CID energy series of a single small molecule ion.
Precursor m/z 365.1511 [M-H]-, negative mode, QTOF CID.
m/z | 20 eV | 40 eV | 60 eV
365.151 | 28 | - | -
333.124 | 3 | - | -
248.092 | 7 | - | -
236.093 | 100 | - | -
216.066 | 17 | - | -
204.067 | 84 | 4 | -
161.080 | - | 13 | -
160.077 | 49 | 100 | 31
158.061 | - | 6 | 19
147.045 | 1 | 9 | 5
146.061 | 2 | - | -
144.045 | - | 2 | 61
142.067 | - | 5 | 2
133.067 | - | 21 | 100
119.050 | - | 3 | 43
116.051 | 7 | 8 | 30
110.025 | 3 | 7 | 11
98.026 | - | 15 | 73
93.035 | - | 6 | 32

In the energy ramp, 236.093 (C12H14NO4-) starts as the base peak and 133.067 (C9H9O-) ends as it.
fragments: 236.093 C12H14NO4-, 216.066 C12H10NO3-, 204.067 C11H10NO3-, 160.077 C10H10NO-, 158.061 C10H8NO-, 144.045 C9H6NO-, 133.067 C9H9O-, 119.050 C8H7O-
formula: C21H22N2O4
smiles: COC(=O)C(Cc1c[nH]c2ccccc12)NC(=O)CCc1ccccc1O
name: methyl (2S)-2-[3-(2-hydroxyphenyl)propanamido]-3-(1H-indol-3-yl)propanoate
